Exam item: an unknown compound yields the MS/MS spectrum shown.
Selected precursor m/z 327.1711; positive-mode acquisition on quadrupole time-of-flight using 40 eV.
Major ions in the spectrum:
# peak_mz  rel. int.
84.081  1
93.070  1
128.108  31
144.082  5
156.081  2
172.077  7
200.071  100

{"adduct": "[M+NH4]+", "formula": "C19H19NO3", "smiles": "Cc1cccc(NC(=O)CC2(C(=O)O)Cc3ccccc3C2)c1"}
